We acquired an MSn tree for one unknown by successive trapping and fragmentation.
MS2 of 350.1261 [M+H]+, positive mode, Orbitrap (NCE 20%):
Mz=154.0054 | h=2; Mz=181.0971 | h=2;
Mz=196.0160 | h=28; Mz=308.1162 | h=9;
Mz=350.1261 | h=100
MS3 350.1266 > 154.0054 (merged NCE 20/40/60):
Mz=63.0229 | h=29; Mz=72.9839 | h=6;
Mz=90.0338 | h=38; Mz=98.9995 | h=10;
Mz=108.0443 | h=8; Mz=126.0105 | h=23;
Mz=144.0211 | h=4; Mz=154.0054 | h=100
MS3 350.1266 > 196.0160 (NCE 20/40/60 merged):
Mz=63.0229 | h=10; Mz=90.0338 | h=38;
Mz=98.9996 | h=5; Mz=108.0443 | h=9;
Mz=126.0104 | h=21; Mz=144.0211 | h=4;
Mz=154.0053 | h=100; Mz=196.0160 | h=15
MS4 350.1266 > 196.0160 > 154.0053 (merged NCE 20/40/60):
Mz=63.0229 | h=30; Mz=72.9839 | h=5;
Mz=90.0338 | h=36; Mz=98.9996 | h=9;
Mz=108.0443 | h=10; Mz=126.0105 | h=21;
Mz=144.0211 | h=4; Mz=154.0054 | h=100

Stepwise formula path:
C17H21ClN3O3+ -(C10H16N2O2)-> C7H5ClNO+
C17H21ClN3O3+ -(C8H14N2O)-> C9H7ClNO2+ -(C2H2O)-> C7H5ClNO+
- Which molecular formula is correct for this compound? C17H20ClN3O3
- Best-matching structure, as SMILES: CC(=O)Nc1ccc(C(=O)N2CCC3(CC2)CNC(=O)C3)cc1Cl
